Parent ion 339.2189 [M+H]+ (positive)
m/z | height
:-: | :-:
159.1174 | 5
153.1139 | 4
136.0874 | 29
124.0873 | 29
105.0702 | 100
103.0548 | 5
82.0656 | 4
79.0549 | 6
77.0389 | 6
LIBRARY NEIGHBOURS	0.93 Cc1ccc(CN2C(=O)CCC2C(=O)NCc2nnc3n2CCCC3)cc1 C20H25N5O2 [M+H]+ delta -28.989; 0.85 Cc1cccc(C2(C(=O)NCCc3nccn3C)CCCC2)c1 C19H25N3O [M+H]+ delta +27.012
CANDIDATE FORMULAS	C20H26N4O (+2.8 ppm), C13H23FN10 (+7.4 ppm), C17H36ClO2P (-7.5 ppm); 24 CHNOPSFCl formulas within 10 ppm
FORMULA	C20H26N4O
FRAGMENTS	136.0874 C7H10N3+; 124.0873 C6H10N3+; 105.0702 C8H9+
SMILES	Cc1cccc(C2(C(=O)NCc3nnc4n3CCCC4)CCCC2)c1
INSTRUMENT	Bruker timsTOF Pro 2
COLLISION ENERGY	60 eV
CCS	184.6
